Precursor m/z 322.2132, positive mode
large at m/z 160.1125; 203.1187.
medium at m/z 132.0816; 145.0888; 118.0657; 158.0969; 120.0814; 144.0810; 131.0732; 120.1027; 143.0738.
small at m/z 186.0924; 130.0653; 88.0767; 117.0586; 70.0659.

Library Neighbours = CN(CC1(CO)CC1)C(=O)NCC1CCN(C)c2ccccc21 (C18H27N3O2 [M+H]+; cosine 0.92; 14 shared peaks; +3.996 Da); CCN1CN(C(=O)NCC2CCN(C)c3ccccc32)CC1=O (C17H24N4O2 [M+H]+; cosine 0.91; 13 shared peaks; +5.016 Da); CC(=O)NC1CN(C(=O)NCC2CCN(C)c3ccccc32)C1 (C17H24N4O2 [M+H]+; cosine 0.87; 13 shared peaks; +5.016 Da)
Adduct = [M+H]+
Formula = C17H27N3O3
Smiles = COCCC(CO)NC(=O)NCC1CCN(C)c2ccccc21
Instrument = Bruker timsTOF Pro 2
Collision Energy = 40 eV
Ccs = 174.6
